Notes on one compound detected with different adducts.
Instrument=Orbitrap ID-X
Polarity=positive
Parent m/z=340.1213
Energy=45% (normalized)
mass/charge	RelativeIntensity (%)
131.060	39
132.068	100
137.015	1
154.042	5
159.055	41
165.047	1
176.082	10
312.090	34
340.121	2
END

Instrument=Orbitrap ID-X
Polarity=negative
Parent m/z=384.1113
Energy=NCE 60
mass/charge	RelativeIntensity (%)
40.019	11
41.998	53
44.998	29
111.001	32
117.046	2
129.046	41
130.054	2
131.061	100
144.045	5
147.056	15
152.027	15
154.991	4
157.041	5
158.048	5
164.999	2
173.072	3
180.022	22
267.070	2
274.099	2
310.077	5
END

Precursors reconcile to 339.1140 from 340.1213 as [M+H]+, 339.1131 from 384.1113 as [M+HCOO]-.
- What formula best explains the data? C19H18ClN3O
- Main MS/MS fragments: from the [M+HCOO]- precursor, 180.022 C9H7ClNO-, 131.061 C8H7N2-, 129.046 C8H5N2-, 111.001 C6H4Cl-, 41.998 CNO-
- Give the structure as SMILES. C1CC(NC(=O)Cc2c[nH]c3ncccc23)(c2ccc(Cl)cc2)C1
